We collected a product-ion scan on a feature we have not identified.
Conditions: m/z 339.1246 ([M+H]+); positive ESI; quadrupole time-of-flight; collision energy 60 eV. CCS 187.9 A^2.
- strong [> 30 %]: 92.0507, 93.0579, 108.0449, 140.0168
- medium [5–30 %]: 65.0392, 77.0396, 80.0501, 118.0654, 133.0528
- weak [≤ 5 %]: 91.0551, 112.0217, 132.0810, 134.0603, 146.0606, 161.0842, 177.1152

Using [M+H]+, the arithmetic 339.1246 - 1.0073 gives 338.1173 Da for M.
74 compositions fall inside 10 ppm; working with C13H18N6O3S (+3.6 ppm; RDBE 8).
Subformula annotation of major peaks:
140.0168 C6H6NOS+, loss of C7H13N5O2
93.0579 C6H7N+, loss of C7H12N5O3S
92.0507 C6H6N+, loss of C7H13N5O3S
80.0501 C5H6N+, loss of C8H13N5O3S
65.0392 C5H5+, loss of C8H14N6O3S
Give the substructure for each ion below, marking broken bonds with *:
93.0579 *Nc1ccc(*)cc1
92.0507 *Nc1ccc(*)cc1
Note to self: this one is CC(C)CC(=O)Nc1ccc(S(=O)(=O)Nc2nnn(C)n2)cc1, C13H18N6O3S.
